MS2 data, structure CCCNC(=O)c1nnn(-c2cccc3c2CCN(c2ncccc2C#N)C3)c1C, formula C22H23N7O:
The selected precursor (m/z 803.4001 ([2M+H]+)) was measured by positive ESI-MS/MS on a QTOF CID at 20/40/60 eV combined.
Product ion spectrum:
strong, >30%: 402.2045 [C22H24N7O+] | medium, 5-30%: 158.0963	170.0972	374.1994 | weak, <5%: 120.0553 [C6H6N3+]	196.0756	275.1290 [C17H15N4+]	289.1452	331.1783	332.1856
